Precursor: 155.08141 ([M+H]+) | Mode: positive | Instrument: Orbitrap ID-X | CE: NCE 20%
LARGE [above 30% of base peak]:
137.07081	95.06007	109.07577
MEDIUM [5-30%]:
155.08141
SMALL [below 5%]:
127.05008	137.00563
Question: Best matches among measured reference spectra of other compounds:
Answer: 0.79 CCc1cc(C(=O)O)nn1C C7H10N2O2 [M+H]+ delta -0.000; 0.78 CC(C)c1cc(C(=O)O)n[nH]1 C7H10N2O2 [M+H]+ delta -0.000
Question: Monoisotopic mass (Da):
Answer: 154.0742
Question: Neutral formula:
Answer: C7H10N2O2
Question: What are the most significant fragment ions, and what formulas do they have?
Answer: 137.07081 C7H9N2O+, 109.07577 C6H9N2+, 95.06007 C5H7N2+
Question: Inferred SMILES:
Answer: Cn1ccc(CCC(=O)O)n1
Question: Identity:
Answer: 3-(1-methyl-1H-pyrazol-3-yl)propanoic acid
